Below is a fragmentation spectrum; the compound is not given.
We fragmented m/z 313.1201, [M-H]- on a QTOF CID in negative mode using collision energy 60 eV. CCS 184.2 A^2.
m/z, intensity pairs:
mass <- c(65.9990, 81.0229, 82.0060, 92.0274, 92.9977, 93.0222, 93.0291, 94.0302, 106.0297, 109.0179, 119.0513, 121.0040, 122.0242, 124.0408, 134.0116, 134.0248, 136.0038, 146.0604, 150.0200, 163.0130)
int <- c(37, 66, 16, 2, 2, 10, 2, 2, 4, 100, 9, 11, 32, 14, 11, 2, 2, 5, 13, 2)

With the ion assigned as [M-H]-, the free molecule has mass 313.1201 + 1.0073 = 314.1274.
Considering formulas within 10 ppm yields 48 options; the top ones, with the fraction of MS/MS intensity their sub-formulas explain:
C10H18N8O2S +0.1 ppm, 99%
C14H19FN2O5 -1.3 ppm, 99%
C17H18N2O4 +2.3 ppm, 99%
C12H19ClN6O2 +5.0 ppm, 99%
C11H19N6O3P +5.6 ppm, 99%
Rather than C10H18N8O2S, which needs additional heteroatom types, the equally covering C17H18N2O4 is selected (+2.3 ppm, RDBE 10).
Main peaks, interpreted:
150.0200 C7H4NO3-, loss of C10H13NO
134.0116 C6H2N2O2-, loss of C11H15O2
124.0408 C6H6NO2-, loss of C11H11NO2
122.0242 C6H4NO2-, loss of C11H13NO2
121.0040 C5HN2O2-, loss of C12H16O2
119.0513 C8H7O-, loss of C9H10N2O3
109.0179 C5H3NO2-, loss of C12H14NO2
93.0222 C5H3NO-, loss of C12H14NO3
81.0229 C4H3NO-, loss of C13H14NO3
Annotation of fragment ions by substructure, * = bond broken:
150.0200 *C(=O)c1c[nH]c(=O)cc1OC
134.0116 *NC(=O)c1c[nH]c(=O)cc1*
124.0408 *c1c[nH]c(=O)cc1OC
122.0242 *c1c[nH]c(=O)cc1OC
All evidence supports C17H18N2O4 with the connectivity COc1cccc(C2CC2NC(=O)c2c[nH]c(=O)cc2OC)c1.
